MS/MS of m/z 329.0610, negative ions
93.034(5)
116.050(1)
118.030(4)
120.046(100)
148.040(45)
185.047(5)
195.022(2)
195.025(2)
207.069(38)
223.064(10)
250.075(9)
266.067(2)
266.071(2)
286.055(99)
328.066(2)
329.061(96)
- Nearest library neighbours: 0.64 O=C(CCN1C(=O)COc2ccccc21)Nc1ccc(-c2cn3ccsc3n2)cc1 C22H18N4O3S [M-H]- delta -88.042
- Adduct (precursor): [M-H]-
- Neutral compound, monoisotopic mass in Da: 330.0674
- Candidate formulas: C13H12F6O3 (-2.4 ppm), C16H14N2O4S (+2.6 ppm), C10H17Cl2FN4O3 (+6.4 ppm), C18H15ClO4 (+7.2 ppm); 95 CHNOPSFCl formulas within 10 ppm
- Provide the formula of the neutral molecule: C16H14N2O4S
- Major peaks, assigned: 250.075 C15H10N2O2-; 93.034 C6H5O-
- Proposed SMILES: CS(=O)(=O)c1ccc(-c2noc(Cc3cccc(O)c3)n2)cc1
- Instrument: Bruker timsTOF Pro 2
- Which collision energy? 20 eV
- Collision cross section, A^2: 180.1
